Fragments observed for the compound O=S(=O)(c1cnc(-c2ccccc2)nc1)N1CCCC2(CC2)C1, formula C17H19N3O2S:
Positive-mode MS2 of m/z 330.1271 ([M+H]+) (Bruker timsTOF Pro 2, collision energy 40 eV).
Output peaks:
strong (>30%): 110.0975 [C7H12N+] 104.0506
medium (5-30%): 157.0767 [C10H9N2+] 117.9964 [C3H4NO2S+] 236.0494 [C10H10N3O2S+] 156.0688 [C10H8N2+] 144.0452 173.0716 128.0504 155.0614 [C10H7N2+]
weak (<5%): 108.0819 [C7H10N+] 221.0390 [C10H9N2O2S+] 82.0666 [C5H8N+] 145.0767 93.0707 [C7H9+] 77.0397 [C6H5+]
